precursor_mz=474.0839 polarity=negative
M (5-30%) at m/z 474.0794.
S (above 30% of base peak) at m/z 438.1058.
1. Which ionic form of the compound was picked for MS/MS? [M+Cl]-
2. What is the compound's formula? C23H16F3N3O3
3. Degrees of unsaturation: 16
4. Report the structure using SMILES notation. O=C(Nc1cccc(C(F)(F)F)c1)c1cccc2cc(Oc3cc(CO)ncn3)ccc12
5. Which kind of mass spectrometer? Orbitrap ID-X
6. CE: NCE 15%
